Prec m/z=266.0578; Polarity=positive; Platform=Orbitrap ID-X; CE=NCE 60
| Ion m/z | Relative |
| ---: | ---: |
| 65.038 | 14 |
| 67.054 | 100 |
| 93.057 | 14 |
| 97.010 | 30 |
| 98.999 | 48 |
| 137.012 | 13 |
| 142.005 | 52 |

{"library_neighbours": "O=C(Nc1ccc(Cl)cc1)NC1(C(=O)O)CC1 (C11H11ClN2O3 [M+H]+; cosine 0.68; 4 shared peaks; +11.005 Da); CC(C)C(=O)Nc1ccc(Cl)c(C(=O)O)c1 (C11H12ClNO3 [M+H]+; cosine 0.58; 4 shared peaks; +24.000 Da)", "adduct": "[M+H]+", "formula": "C13H12ClNO3", "fragments": "142.005 C6H5ClNO+, 93.057 C6H7N+, 67.054 C5H7+, 65.038 C5H5+", "smiles": "C1=CCC(C(=O)Nc2ccc(C(=O)O)c(Cl)c2)C1"}
